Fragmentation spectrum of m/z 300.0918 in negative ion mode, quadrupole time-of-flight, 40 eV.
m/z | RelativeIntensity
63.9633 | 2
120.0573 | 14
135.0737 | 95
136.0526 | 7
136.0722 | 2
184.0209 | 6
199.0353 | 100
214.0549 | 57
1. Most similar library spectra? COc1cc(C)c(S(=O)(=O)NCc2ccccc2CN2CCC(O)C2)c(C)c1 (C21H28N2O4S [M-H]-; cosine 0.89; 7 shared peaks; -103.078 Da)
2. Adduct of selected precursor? [M-H]-
3. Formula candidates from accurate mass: C13H19NO5S (+2.3 ppm), C11H22ClFNO3P (-6.3 ppm), C14H20FNOS2 (+6.8 ppm), C8H17F2N5O3S (-9.8 ppm); 36 CHNOPSFCl formulas within 10 ppm
4. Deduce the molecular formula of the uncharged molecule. C13H19NO5S
5. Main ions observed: 214.0549 C9H12NO3S-; 120.0573 C8H8O-
6. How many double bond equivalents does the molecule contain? 5
7. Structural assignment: COc1cc(C)c(S(=O)(=O)NC(C)(C)C(=O)O)cc1C
8. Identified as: 2-(4-methoxy-2,5-dimethylbenzenesulfonamido)-2-methylpropanoic acid
